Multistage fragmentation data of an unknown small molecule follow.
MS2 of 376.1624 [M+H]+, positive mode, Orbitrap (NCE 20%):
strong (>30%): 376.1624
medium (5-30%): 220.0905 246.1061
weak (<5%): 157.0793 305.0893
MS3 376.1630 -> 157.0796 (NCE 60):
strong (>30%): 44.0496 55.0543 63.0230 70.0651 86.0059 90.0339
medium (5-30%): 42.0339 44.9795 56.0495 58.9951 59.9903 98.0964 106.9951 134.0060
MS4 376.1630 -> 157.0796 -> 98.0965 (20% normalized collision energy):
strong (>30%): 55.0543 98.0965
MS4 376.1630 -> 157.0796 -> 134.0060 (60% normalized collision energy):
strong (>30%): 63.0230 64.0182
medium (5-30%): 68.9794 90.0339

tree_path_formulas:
C18H26N5S2+ -(C11H13N3S)-> C7H13N2S+ -(CHNS)-> C6H12N+
C18H26N5S2+ -(C11H13N3S)-> C7H13N2S+ -(H9N)-> C7H4NS+
Formula	C18H25N5S2
Smiles	CC(C)c1cc2c(N3CCN(C4=NCC(C)(C)S4)CC3)ncnc2s1
Name	MI-3
